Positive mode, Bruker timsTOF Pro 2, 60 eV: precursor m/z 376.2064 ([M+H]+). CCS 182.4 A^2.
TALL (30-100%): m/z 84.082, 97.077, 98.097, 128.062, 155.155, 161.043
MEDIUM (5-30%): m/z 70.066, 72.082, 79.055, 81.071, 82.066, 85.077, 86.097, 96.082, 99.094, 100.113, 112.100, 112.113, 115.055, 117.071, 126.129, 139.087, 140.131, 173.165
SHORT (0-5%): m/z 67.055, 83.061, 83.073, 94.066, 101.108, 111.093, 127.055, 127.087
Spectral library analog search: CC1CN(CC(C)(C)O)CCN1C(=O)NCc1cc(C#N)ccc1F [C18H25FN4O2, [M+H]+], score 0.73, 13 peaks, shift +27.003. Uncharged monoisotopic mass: 375.1980. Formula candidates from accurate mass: C17H27F6NO (-1.5 ppm), C20H26F5N (+1.6 ppm), C20H29N3O2S (+2.9 ppm), C15H30ClN7S (+5.1 ppm), C14H32Cl2FN5O (+6.2 ppm); 58 CHNOPSFCl formulas within 10 ppm. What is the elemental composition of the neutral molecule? C20H29N3O2S. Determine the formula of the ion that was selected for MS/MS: C20H30N3O2S+. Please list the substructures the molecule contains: alcohol, tertiary amine, urea, benzene ring, piperazine, thiophene. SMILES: CC1CN(C(=O)NCCc2csc3ccccc23)CCN1CC(C)(C)O.
